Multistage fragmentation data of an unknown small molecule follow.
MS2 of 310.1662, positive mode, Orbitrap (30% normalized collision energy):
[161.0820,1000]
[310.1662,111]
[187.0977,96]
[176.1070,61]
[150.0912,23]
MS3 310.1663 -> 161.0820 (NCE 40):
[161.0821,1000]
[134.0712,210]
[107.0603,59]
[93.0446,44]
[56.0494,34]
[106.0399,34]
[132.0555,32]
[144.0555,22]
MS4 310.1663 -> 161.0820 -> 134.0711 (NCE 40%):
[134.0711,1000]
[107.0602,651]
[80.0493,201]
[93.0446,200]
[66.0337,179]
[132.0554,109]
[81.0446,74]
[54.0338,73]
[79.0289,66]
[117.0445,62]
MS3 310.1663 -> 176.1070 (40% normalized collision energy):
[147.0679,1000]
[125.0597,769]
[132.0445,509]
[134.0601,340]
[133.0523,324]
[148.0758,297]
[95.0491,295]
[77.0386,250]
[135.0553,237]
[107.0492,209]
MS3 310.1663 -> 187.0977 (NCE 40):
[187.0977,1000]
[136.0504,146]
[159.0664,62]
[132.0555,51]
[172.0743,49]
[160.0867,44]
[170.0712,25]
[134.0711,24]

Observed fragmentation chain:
C17H20N5O+ -(C9H11NO)-> C8H9N4+ -(CHN)-> C7H8N3+
C17H20N5O+ -(C6H6N4)-> C11H14NO+
C17H20N5O+ -(C7H9NO)-> C10H11N4+
1. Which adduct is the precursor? [M+H]+
2. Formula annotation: C17H19N5O
3. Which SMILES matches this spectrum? COc1cccc(N2CCN(c3nccn4nccc34)CC2)c1
4. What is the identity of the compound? 1-(3-methoxyphenyl)-4-{pyrazolo[1,5-a]pyrazin-4-yl}piperazine
